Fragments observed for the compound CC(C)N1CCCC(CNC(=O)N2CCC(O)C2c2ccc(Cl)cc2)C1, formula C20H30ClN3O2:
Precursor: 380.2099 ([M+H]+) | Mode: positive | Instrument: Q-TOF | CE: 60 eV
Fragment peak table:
strong (>30%): 125.0156 [C7H6Cl+]
medium (5-30%): 96.0813 [C6H10N+] 98.0968 [C6H12N+] 139.0315 [C8H8Cl+] 141.1029 [C7H13N2O+] 183.1501 [C10H19N2O+]
weak (<5%): 89.0390 [C7H5+] 103.0552 [C8H7+] 127.0546 [C10H7+] 128.0625 [C10H8+] 146.0606 [C9H8NO+] 147.0676 153.0472 [C9H10Cl+] 180.0585 [C10H11ClN+]
